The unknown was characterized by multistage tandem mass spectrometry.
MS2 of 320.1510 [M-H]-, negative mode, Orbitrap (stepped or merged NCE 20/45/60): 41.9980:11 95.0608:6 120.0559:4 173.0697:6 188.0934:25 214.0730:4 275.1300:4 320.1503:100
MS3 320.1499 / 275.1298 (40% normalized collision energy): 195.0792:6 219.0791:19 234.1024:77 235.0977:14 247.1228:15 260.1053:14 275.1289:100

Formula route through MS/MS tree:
C18H18N5O-, minus CH3NO gives C17H15N4-
Question: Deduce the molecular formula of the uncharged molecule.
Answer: C18H19N5O
Question: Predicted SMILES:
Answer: Cc1ccc(C)c(C(=O)Nc2cnc(-n3nc(C)cc3C)nc2)c1
